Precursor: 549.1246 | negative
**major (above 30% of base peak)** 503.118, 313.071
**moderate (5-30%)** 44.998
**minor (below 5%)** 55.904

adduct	[M+HCOO]-
candidate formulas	C29H17F5N2O (+0.6 ppm), C24H24O12 (-0.8 ppm), C11H26Cl2F3N10O3P (+1.6 ppm), C13H26ClF5N8OS2 (-3.1 ppm), C25H26Cl2F4O2 (+3.6 ppm); 267 CHNOPSFCl formulas within 5 ppm
formula	C24H24O12
rdbe	13
class	Phenylpropanoids and polyketides > Flavonoids
np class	Shikimates and Phenylpropanoids; Flavonoids; Flavones
smiles	COC(=O)C1OC(Oc2cc3oc(-c4ccc(OC)cc4)cc(=O)c3c(O)c2OC)C(O)C(O)C1O
name	Comanthosid A
reported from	Comanthosphace japonica
instrument	Orbitrap ID-X
collision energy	15% (normalized)
